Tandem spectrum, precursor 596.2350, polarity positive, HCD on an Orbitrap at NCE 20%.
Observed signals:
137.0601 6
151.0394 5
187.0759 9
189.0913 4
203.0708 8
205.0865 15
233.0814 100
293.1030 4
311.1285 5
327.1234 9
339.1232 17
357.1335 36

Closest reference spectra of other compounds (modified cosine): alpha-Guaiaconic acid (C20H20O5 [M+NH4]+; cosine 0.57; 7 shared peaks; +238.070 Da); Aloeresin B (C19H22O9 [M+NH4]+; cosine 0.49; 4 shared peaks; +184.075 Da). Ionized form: [M+NH4]+. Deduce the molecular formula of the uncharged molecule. C28H34O13. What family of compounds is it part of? Lignans, neolignans and related compounds > Lignan glycosides. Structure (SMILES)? COc1cc(C2OCC3(OC(C)=O)C(c4ccc(OC5OC(CO)C(O)C(O)C5O)c(OC)c4)OCC23)ccc1O. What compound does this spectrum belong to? 8-Hydroxypinoresinol-acetat. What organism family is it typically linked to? Oleaceae.
